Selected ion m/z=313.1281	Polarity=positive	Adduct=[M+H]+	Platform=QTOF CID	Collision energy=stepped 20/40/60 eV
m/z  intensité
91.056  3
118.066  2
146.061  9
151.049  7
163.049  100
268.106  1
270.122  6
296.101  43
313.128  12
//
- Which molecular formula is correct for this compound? C14H15F3N4O
- Predicted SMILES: Cc1cccc(C(N)=O)c1NCc1nccn1CC(F)(F)F
